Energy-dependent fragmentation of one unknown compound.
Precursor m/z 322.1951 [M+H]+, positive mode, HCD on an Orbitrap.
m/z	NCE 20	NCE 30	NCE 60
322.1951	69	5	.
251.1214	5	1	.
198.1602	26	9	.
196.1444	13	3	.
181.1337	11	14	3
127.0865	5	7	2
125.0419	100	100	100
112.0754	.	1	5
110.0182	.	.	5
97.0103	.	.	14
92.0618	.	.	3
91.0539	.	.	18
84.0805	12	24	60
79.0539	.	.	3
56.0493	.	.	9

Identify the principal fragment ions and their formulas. 198.1602 C10H20N3O+; 196.1444 C10H18N3O+; 181.1337 C10H17N2O+; 125.0419 C7H9S+; 97.0103 C5H5S+; 91.0539 C7H7+; 84.0805 C5H10N+. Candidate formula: C17H27N3OS. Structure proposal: CCc1ccc(CNC(=O)N2CCCC(N3CCCC3)C2)s1.
